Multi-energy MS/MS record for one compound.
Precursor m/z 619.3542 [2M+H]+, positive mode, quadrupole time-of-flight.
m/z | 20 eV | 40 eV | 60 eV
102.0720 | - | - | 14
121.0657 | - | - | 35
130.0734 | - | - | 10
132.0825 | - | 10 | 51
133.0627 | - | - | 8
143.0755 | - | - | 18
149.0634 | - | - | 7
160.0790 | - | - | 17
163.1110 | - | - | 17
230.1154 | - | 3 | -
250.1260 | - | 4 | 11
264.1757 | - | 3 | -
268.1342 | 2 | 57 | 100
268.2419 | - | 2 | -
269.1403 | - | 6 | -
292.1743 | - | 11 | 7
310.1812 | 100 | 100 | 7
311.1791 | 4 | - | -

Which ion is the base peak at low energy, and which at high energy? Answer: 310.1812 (C17H25FNO3+) and 268.1342 (C14H19FNO3+), respectively.
formula: C17H24FNO3
smiles: Cc1ccc(C(C)C)c(OCC(=O)N2CC(F)CC2CO)c1
name: 1-[(2S,4S)-4-fluoro-2-(hydroxymethyl)pyrrolidin-1-yl]-2-[5-methyl-2-(propan-2-yl)phenoxy]ethan-1-one
